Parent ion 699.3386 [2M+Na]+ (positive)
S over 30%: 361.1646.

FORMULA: C19H22N4O2
PRECURSOR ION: C38H44N8NaO4+
INSTRUMENT: Bruker timsTOF Pro 2
COLLISION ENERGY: 20 eV
CCS: 271.4
